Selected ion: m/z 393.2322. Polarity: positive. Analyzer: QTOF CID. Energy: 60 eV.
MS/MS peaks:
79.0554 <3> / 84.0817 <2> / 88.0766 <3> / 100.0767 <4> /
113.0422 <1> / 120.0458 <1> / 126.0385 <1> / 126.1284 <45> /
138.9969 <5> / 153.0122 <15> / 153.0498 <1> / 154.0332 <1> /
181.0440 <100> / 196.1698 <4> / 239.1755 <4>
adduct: [M+H]+
neutral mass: 392.2246
precursor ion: C20H33N4O2S+
fragments: 239.1755 C13H23N2O2+, 181.0440 C8H9N2OS+, 153.0122 C6H5N2OS+, 138.9969 C5H3N2OS+, 126.1284 C8H16N+
diagnostic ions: 100.0767 = methylene-morpholinium
formula: C20H32N4O2S
rdbe: 7
groups: tertiary amine, urea, piperidine, morpholine, thiazole
smiles: C1CCc2nc(NC(=O)N3CCC(CCCN4CCOCC4)CC3)sc2C1
